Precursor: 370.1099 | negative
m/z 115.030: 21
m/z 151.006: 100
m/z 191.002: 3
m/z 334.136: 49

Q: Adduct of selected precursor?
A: [M+Cl]-
Q: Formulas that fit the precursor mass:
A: C9H24Cl2FN7O (+0.5 ppm), C17H22ClN3O2 (+1.3 ppm), C12H25ClF3N3S (-1.4 ppm), C15H21N5O2S (-3.3 ppm), C12H22FN5O3S (-6.7 ppm); 48 CHNOPSFCl formulas within 10 ppm
Q: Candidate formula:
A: C17H22ClN3O2
Q: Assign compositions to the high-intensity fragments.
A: 334.136 C17H21ClN3O2-; 151.006 C7H4ClN2-; 115.030 C7H3N2-
Q: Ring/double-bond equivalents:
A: 8
Q: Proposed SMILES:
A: N#Cc1ccc(NC(=O)CCN2CCCCC2CCO)cc1Cl
Q: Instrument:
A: Bruker timsTOF Pro 2
Q: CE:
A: stepped 20/40/60 eV
Q: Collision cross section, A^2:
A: 187.7
